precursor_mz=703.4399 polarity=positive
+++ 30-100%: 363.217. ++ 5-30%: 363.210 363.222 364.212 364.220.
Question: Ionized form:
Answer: [2M+Na]+
Question: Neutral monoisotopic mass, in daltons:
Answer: 340.2263
Question: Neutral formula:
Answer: C20H28N4O
Question: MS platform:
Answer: Bruker timsTOF Pro 2
Question: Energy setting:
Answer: 20 eV
Question: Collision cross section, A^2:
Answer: 273.0
